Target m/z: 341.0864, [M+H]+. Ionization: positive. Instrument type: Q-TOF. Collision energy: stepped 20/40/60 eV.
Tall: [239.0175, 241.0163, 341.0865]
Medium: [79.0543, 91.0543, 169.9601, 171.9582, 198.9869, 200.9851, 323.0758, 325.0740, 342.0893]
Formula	C15H21BrN2O2
Smiles	Cc1nc(N2CCCC2C2COCCC2O)ccc1Br
Name	3-[1-(5-bromo-6-methylpyridin-2-yl)pyrrolidin-2-yl]oxan-4-ol
